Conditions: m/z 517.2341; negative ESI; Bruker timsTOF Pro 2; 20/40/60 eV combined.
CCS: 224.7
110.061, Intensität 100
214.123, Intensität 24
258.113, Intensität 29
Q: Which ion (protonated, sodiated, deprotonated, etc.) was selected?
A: [2M-H]-
Q: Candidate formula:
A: C15H17NO3
Q: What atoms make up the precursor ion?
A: C30H33N2O6-
Q: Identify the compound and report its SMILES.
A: O=C(O)Cc1ccc(CNC(=O)C2CC=CC2)cc1
